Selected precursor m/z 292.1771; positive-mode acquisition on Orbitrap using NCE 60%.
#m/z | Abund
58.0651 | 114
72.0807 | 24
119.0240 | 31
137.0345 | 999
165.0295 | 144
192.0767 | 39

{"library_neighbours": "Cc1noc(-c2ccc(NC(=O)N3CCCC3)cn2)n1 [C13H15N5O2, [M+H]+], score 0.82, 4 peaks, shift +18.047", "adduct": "[M+H]+", "candidate_formulas": "C14H21N5O2 (+1.0 ppm), C14H29NOS2 (+2.6 ppm), C11H22FN5O3 (-2.9 ppm), C9H22ClN9 (+4.0 ppm), C12H26N3O3P (-4.7 ppm)", "formula": "C14H21N5O2", "precursor_ion": "C14H22N5O2+", "groups": "amide; tertiary amine; urea; pyridine", "smiles": "CN(C)C(=O)c1cc(NC(=O)N2CC(N(C)C)C2)ccn1"}
